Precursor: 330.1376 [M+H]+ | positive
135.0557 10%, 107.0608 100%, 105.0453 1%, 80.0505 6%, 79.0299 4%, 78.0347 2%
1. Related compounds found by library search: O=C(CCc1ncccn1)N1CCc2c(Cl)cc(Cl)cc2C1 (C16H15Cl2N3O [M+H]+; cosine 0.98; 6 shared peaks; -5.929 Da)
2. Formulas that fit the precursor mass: C11H19F4N5S (+1.8 ppm), C18H20ClN3O (+2.5 ppm), C17H25Cl2NO (-3.0 ppm), C11H17ClFN9 (+7.2 ppm), C11H16F5N5O (+8.6 ppm); 45 CHNOPSFCl formulas within 10 ppm
3. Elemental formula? C18H20ClN3O
4. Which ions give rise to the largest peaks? 135.0557 C7H7N2O+, 107.0608 C6H7N2+, 80.0505 C5H6N+, 79.0299 C4H3N2+
5. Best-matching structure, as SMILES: O=C(CCc1ncccn1)N1CCC(c2ccc(Cl)cc2)CC1
6. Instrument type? Bruker timsTOF Pro 2
7. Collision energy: 60 eV
8. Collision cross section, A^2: 184.4
